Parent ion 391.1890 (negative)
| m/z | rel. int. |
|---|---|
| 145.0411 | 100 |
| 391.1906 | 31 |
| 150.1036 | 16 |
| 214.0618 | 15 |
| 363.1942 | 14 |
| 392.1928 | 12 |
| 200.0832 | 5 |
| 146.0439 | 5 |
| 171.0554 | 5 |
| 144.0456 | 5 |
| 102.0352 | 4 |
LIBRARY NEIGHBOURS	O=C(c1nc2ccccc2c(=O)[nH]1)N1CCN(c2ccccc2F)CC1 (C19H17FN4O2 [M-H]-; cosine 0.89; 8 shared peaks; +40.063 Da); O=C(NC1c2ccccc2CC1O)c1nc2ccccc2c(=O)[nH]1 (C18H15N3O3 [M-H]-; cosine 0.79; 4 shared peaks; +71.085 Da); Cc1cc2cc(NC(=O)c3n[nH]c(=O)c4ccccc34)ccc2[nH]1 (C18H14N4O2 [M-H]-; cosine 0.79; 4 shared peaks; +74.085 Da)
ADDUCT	[M-H]-
FORMULA	C21H24N6O2
FRAGMENTS	214.0618 C11H8N3O2-; 150.1036 C8H12N3-; 145.0411 C8H5N2O-
GROUPS	amide, benzene ring, piperazine, pyrimidine
SMILES	Cc1cc(C(C)C)nc(N2CCN(C(=O)c3nc4ccccc4c(=O)[nH]3)CC2)n1
INSTRUMENT	Bruker timsTOF Pro 2
COLLISION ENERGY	40 eV
CCS	210.5
